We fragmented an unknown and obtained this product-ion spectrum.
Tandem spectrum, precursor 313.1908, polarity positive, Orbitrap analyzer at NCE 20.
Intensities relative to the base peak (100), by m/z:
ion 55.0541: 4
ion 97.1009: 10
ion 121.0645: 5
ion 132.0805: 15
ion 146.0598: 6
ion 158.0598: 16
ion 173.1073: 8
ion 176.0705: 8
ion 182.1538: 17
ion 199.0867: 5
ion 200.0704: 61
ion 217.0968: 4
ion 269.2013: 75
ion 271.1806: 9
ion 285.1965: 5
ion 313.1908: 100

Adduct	[M+H]+
Formula	C19H24N2O2
Smiles	C1CCC(CNC(=O)CCc2conc2-c2ccccc2)CC1
Name	N-(CYCLOHEXYLMETHYL)-3-(3-PHENYL-1,2-OXAZOL-4-YL)PROPANAMIDE
